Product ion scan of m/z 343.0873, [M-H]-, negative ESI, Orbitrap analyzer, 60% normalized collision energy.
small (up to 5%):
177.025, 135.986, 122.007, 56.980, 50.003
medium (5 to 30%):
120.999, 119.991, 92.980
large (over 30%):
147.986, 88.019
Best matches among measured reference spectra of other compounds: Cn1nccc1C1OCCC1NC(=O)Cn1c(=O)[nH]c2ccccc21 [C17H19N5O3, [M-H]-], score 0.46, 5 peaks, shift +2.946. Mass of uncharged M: 344.0943. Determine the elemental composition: C16H16N4O3S. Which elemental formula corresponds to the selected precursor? C16H15N4O3S-. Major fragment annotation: 147.986 C7H2NOS-; 135.986 C6H2NOS-; 120.999 C6H3NS-; 119.991 C6H2NS-. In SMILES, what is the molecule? Cn1nccc1CN(C(=O)c1cc2scc(C(=O)O)c2[nH]1)C1CC1.
